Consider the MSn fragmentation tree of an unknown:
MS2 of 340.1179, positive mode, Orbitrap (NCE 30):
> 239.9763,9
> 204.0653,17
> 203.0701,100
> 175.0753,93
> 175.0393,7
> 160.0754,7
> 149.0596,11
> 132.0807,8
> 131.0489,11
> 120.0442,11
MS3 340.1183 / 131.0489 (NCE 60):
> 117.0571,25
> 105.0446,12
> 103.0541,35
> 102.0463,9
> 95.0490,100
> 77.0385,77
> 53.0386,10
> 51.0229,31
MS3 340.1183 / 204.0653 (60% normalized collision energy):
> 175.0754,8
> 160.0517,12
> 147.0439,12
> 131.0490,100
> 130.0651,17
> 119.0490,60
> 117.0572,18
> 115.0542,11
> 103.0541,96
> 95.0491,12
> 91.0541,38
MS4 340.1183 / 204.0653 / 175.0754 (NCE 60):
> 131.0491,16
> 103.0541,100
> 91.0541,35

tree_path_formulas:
C19H18NO5+, minus C10H11NO4 gives C9H7O+
C19H18NO5+, minus C8H8O2 gives C11H10NO3+
Precursor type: [M+H]+
Proposed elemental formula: C19H17NO5
SMILES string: O=C(O)c1ccc(NC(=O)C2CC2c2ccc3c(c2)OCCO3)cc1
